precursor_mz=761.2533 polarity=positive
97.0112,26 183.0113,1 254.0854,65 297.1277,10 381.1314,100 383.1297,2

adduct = [2M+H]+
neutral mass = 380.1228
formula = C18H24N2O3S2
groups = amide, sulfonamide, benzene ring, thiophene
smiles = CCN(CC)S(=O)(=O)c1cc(C(=O)N(C)Cc2cccs2)ccc1C
name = 3-(diethylsulfamoyl)-N,4-dimethyl-N-[(thiophen-2-yl)methyl]benzamide
instrument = Bruker timsTOF Pro 2
collision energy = stepped 20/40/60 eV
ccs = 261.3
